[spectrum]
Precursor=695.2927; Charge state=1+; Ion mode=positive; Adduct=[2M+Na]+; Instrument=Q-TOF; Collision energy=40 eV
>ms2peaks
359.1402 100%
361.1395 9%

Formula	C17H24N2O3S
Fragments	359.1402 C17H24N2NaO3S+
